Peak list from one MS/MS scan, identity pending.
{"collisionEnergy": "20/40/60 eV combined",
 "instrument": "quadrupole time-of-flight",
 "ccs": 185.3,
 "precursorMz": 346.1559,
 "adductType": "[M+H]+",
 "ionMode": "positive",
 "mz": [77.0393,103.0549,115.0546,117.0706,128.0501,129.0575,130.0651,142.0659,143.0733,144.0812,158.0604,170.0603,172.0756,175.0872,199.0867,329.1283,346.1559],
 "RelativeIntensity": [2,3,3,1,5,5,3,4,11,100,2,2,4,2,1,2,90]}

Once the [M+H]+ adduct is accounted for, M = 346.1559 - 1.0073 = 345.1486 Da.
60 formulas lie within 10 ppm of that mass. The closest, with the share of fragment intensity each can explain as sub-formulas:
C21H19N3O2 +2.6 ppm, 100%
C11H17F2N9O2 +3.8 ppm, 100%
C16H20ClN7 +5.1 ppm, 100%
C14H16FN9O +7.1 ppm, 100%
C21H19N3O2 or C16H20ClN7? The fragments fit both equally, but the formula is C21H19N3O2 (+2.6 ppm, RDBE 14).
Product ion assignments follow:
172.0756 C11H10NO+, loss of C10H10N2O
144.0812 C10H10N+, loss of C11H10N2O2
143.0733 C10H9N+, loss of C11H11N2O2
142.0659 C10H8N+, loss of C11H12N2O2
129.0575 C9H7N+, loss of C12H13N2O2
128.0501 C9H6N+, loss of C12H14N2O2
Substructures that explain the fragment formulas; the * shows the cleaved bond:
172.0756 *C(=O)c1cc(C)nc2ccccc12
144.0812 *c1cc(C)nc2ccccc12
143.0733 *c1cc(C)nc2ccccc12
142.0659 *c1cc(C)nc2ccccc12
Everything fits 2-(2-methylquinoline-4-carbonyl)-1,2,3,4-tetrahydroisoquinoline-5-carboxamide, C21H19N3O2, SMILES Cc1cc(C(=O)N2CCc3c(cccc3C(N)=O)C2)c2ccccc2n1.
